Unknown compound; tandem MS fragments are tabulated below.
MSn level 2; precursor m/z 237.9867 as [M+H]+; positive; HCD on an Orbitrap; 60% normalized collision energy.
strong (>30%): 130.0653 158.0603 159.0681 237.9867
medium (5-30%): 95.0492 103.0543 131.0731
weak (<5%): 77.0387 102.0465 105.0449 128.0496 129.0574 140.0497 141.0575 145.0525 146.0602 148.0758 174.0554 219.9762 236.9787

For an [M+H]+ ion, the uncharged species has mass 237.9867 - 1.0073 = 236.9794 Da.
Allowing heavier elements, C10H8BrNO fits at +2.1 ppm (RDBE 7).
Major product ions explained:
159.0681 C10H9NO+, loss of a bromine radical (Br)
158.0603 C10H8NO+, loss of hydrogen bromide (BrH)
131.0731 C9H9N+, loss of CBrO
130.0653 C9H8N+, loss of CHBrO
128.0496 C9H6N+, loss of CH3BrO
Substructure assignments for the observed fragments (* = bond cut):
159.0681 *c1cc(C)c2cccnc2c1O
158.0603 *c1cc(C)c2cccnc2c1O
On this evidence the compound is Tilbroquinol (C10H8BrNO), SMILES Cc1cc(Br)c(O)c2ncccc12.
What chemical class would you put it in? Organoheterocyclic compounds > Quinolines and derivatives > Haloquinolines
